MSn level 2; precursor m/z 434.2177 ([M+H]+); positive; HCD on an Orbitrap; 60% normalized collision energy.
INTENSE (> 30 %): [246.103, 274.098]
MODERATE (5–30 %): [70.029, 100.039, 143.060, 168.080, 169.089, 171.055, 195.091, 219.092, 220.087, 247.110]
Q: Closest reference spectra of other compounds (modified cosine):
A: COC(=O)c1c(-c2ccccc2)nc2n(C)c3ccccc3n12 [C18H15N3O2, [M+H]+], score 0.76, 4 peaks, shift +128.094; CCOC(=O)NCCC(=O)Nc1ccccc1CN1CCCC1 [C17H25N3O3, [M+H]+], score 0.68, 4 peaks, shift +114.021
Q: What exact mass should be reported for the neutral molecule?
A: 433.2114
Q: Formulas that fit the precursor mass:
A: C24H27N5O3 (-2.2 ppm), C17H32N5O6P (+3.2 ppm), C15H36ClN5O5S (-5.0 ppm); 57 CHNOPSFCl formulas within 5 ppm
Q: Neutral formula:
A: C24H27N5O3
Q: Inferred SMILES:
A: O=C(CCCCCCNC(=O)c1cnc(N(c2ccccc2)c2ccccc2)nc1)NO
